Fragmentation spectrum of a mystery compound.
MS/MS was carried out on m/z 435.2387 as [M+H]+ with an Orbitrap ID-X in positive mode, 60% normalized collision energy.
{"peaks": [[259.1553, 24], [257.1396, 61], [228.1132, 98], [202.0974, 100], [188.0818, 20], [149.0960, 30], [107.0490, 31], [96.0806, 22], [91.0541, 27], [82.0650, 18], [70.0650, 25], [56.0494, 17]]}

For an [M+H]+ ion, the uncharged species has mass 435.2387 - 1.0073 = 434.2314 Da.
Only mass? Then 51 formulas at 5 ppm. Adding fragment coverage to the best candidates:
C25H30N4O3 -0.8 ppm, 100%
C20H31ClN8O +1.1 ppm, 100%
C19H31N8O2P +1.5 ppm, 100%
C18H30N10OS -2.4 ppm, 100%
Candidate C25H30N4O3 preferred (-0.8 ppm, RDBE 13); candidates such as C20H31ClN8O achieve the same coverage only with more heteroatom kinds.
Diagnostic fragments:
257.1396 C14H17N4O+, loss of C11H14O2
228.1132 C13H14N3O+, loss of C12H17NO2
202.0974 C11H12N3O+, loss of C14H19NO2
149.0960 C10H13O+, loss of C15H18N4O2
107.0490 C7H7O+, loss of C18H24N4O2
Assign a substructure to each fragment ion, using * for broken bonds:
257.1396 *N1CCC(c2nn(C)c(=O)n2-c2ccccc2)CC1
149.0960 *COc1ccc(C(C)C)cc1
107.0490 *COc1ccc(*)cc1
Note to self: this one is CC(C)c1ccc(OCC(=O)N2CCC(c3nn(C)c(=O)n3-c3ccccc3)CC2)cc1, C25H30N4O3.
